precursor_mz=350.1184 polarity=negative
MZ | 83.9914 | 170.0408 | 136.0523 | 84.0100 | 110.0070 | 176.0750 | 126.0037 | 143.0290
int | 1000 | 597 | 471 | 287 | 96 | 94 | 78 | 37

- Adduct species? [M+HCOO]-
- Neutral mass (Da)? 305.1198
- Formula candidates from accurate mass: C15H19N3O2S (+1.3 ppm), C13H21FNO4P (+3.2 ppm), C13H24NO3PS (-4.1 ppm), C17H20ClNO2 (+6.4 ppm), C9H19ClF3N5O (-9.3 ppm); 39 CHNOPSFCl formulas within 10 ppm
- Suggest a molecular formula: C15H19N3O2S
- Annotation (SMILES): CC(NC(=O)NC(CO)Cc1ccccc1)c1nccs1
- Give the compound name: 1-[(2S)-1-hydroxy-3-phenylpropan-2-yl]-3-[1-(1,3-thiazol-2-yl)ethyl]urea
- Instrument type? Bruker timsTOF Pro 2
- CE: 40 eV
- CCS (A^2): 184.8
